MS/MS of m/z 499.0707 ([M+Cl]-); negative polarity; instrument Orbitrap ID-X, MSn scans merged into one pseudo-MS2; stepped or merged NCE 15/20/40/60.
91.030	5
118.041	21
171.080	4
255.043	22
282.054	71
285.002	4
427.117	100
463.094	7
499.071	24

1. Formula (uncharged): C22H18Cl2N8
2. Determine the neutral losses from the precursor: ClH (hydrogen chloride) to 463.094
3. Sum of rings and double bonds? 17
4. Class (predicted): Organoheterocyclic compounds > Diazines > Pyrimidines and pyrimidine derivatives
5. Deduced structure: Cc1cnc(-c2cnc(NCCNc3ccc(C#N)cn3)nc2-c2ccc(Cl)cc2Cl)[nH]1
